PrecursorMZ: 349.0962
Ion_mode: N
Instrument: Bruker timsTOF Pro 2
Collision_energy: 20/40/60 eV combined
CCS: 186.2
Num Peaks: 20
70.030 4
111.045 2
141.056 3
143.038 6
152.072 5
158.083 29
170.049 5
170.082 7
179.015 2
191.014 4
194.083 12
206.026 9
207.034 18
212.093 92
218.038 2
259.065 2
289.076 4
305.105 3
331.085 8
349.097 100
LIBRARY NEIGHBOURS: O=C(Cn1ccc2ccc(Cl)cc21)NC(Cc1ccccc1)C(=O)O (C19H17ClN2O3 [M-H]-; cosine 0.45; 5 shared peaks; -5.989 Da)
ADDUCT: [M-H]-
NEUTRAL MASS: 350.1033
CANDIDATE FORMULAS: C17H19ClN2O4 (+0.4 ppm), C15H24ClO5P (-4.3 ppm), C15H15F5N2O2 (-5.4 ppm), C15H18ClF3N2O2 (+7.4 ppm); 107 CHNOPSFCl formulas within 10 ppm
FORMULA: C17H19ClN2O4
PRECURSOR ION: C17H18ClN2O4-
FRAGMENTS: 331.085 C17H16ClN2O3-, 289.076 C15H14ClN2O2-, 207.034 C10H8ClN2O-, 194.083 C10H12NO3-, 170.082 C8H12NO3-, 170.049 C10H6N2O-, 158.083 C7H12NO3-, 152.072 C8H10NO2-
SMILES: c1(-c2ccc(Cl)cc2)cc(CNC2(CC(=O)O)CCOCC2)on1
